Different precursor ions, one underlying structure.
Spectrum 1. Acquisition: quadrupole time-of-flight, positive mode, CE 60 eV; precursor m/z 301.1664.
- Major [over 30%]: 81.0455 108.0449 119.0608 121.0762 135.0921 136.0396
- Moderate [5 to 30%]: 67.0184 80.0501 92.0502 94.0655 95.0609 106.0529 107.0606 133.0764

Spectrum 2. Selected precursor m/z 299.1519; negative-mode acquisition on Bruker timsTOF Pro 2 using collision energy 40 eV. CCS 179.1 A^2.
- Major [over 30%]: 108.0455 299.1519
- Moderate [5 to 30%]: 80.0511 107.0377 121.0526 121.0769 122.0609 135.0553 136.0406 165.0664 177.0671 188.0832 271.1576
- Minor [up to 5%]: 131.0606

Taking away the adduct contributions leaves 300.1591 from 301.1664 as [M+H]+; 300.1592 from 299.1519 as [M-H]-.
Q: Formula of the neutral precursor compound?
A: C16H20N4O2
Q: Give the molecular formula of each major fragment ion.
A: from the [M-H]- precursor, 271.1576 C15H19N4O-; 177.0671 C9H9N2O2-; 165.0664 C8H9N2O2-; 108.0455 C6H6NO-; 80.0511 C5H6N-
Q: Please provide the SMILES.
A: Cc1cc(C(=O)N(C)CC2CCc3nccn3C2)cc(O)n1
